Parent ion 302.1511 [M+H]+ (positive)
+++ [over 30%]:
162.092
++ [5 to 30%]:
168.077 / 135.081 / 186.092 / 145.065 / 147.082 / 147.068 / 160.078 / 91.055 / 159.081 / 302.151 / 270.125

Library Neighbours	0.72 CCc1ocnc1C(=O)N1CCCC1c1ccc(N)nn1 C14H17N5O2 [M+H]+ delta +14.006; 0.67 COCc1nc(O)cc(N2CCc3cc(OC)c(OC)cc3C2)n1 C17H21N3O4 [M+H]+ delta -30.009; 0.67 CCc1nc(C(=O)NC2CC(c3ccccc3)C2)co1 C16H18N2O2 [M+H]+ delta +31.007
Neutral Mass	301.1426
Formula	C16H19N3O3
Rdbe	9
Groups	methoxy, benzene ring, pyrimidine
Smiles	O(C)c1ccc2c(c1)CN(c1cc(O)nc(COC)n1)CC2
Instrument	Bruker timsTOF Pro 2
Collision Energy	40 eV
